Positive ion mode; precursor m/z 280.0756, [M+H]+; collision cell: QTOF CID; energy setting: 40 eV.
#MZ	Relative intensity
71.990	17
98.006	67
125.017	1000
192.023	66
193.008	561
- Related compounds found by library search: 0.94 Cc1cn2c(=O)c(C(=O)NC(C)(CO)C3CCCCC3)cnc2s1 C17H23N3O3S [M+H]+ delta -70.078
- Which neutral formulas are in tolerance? C6H12F3N3O6 (+1.8 ppm), C12H13N3O3S (+2.0 ppm), C6H13ClF3N5O2 (-9.5 ppm); 39 CHNOPSFCl formulas within 10 ppm
- Predicted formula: C12H13N3O3S
- Assigned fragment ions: 193.008 C8H5N2O2S+, 192.023 C8H6N3OS+, 125.017 C5H5N2S+
- Deduced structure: C=CC(CO)NC(=O)c1cnc2sc(C)cn2c1=O
- Title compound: N-(1-hydroxybut-3-en-2-yl)-2-methyl-5-oxo-5H-[1,3]thiazolo[3,2-a]pyrimidine-6-carboxamide
